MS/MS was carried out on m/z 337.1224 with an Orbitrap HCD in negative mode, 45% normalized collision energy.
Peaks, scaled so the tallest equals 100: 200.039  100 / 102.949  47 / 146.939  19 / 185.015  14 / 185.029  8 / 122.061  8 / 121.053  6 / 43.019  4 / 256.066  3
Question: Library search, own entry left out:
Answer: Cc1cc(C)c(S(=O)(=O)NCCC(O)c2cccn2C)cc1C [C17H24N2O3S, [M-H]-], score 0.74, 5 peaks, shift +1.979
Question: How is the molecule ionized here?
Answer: [M-H]-
Question: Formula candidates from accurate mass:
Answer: C19H19ClN4 (-0.4 ppm), C14H24FO6P (+0.7 ppm), C16H22N2O4S (-1.0 ppm), C8H22Cl2F2N8 (-4.7 ppm); 36 CHNOPSFCl formulas within 5 ppm
Question: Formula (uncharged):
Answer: C16H22N2O4S
Question: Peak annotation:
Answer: 200.039 C8H10NO3S-; 185.015 C7H7NO3S-; 122.061 C7H8NO-; 121.053 C7H7NO-; 43.019 C2H3O-
Question: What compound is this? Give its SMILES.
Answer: COc1ccc(S(=O)(=O)NCCC(O)c2cccn2C)c(C)c1
